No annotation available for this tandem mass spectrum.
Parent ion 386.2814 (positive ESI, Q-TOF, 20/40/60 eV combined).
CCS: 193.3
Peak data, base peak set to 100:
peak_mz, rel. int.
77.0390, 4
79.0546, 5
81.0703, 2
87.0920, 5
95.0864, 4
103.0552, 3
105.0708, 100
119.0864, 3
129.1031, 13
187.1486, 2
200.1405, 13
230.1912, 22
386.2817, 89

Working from [M+H]+: M = 386.2814 - 1.0073 = 385.2741 Da.
10 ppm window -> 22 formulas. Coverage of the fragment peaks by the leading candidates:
C16H35N9S +1.3 ppm, 92%
C23H35N3O2 +3.1 ppm, 100%
C16H32FN9O +7.1 ppm, 100%
Tie-break: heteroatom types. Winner C23H35N3O2 (+3.1 ppm, RDBE 8); runner-up C16H32FN9O needs more element kinds.
Major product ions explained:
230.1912 C16H24N+, loss of C7H12N2O2
200.1405 C9H18N3O2+, loss of C14H18
129.1031 C6H13N2O+, loss of C17H23NO
105.0708 C8H9+, loss of C15H27N3O2
87.0920 C4H11N2+, loss of C19H25NO2
79.0546 C6H7+, loss of C17H29N3O2
77.0390 C6H5+, loss of C17H31N3O2; phenyl
Fragmentation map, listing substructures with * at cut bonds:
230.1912 *C(C)NCC1(c2cccc(C)c2)CCCCC1
200.1405 *NC(C)C(=O)N1CCN(C(C)=O)CC1
129.1031 *N1CCN(C(C)=O)CC1
87.0920 *N1CCN(*)CC1
Annotation: CC(=O)N1CCN(C(=O)C(C)NCC2(c3cccc(C)c3)CCCCC2)CC1, C23H35N3O2
